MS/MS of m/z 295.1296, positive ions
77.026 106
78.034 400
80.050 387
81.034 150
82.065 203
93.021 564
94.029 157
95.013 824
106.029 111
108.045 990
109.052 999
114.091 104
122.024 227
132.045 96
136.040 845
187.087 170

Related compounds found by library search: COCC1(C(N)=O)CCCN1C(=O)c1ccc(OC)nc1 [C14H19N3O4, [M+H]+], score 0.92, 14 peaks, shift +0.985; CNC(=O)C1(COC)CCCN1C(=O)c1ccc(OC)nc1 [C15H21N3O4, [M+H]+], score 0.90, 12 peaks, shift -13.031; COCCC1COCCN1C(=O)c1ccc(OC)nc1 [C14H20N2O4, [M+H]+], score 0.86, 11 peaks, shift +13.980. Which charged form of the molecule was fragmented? [M+H]+. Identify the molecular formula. C14H18N2O5. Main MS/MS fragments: 136.040 C7H6NO2+, 109.052 C6H7NO+, 108.045 C6H6NO+, 95.013 C5H3O2+, 93.021 C5H3NO+. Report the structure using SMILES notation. COCC1(C(=O)O)CCCN1C(=O)c1ccc(OC)nc1. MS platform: Bruker timsTOF Pro 2. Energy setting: 60 eV. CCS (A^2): 166.2.
